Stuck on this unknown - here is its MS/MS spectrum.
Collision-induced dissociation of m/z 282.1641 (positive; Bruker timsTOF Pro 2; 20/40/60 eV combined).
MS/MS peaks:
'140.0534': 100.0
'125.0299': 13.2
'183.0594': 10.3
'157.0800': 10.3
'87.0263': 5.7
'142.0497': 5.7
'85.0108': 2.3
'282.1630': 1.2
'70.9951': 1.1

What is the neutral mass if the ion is [M+H]+? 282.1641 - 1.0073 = 281.1568 Da.
Mass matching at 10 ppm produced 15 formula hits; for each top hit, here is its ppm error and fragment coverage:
C11H24FN3O2S -1.8 ppm, 13%
C14H23N3OS +2.3 ppm, 96%
C13H25ClFNO2 +3.7 ppm, 7%
C7H20FN9S +7.8 ppm, 89%
With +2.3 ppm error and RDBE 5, C14H23N3OS fits the fragments better than the alternatives.
Annotated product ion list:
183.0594 C8H11N2OS+, loss of C6H13N
157.0800 C7H13N2S+, loss of C7H11NO
140.0534 C7H10NS+, loss of C7H14N2O
125.0299 C6H7NS+, loss of C8H17N2O
Rough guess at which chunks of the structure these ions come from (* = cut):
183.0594 *C(=O)NC(C)c1ncc(CC)s1
157.0800 *NC(C)c1ncc(CC)s1
140.0534 *C(C)c1ncc(CC)s1
ID: n1cc(CC)sc1C(C)NC(=O)NCC1(CC)CC1  FORMULA: C14H23N3OS
